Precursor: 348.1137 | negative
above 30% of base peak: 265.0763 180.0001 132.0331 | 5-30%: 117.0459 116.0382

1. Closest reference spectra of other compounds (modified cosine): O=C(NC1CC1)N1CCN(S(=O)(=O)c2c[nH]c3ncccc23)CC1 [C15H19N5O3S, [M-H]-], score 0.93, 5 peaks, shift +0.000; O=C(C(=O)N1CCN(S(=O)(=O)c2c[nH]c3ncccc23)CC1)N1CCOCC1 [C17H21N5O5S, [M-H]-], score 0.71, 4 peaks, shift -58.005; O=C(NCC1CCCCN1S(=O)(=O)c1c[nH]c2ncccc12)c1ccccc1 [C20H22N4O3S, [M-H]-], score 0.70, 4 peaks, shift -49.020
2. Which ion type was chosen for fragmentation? [M-H]-
3. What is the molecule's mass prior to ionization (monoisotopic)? 349.1209
4. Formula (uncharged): C15H19N5O3S
5. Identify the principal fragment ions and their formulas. 265.0763 C11H13N4O2S-, 180.0001 C7H4N2O2S-, 117.0459 C7H5N2-, 116.0382 C7H4N2-
6. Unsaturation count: 9
7. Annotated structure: C=CCNC(=O)N1CCN(S(=O)(=O)c2c[nH]c3ncccc23)CC1
8. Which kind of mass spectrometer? Orbitrap ID-X
9. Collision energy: NCE 45%
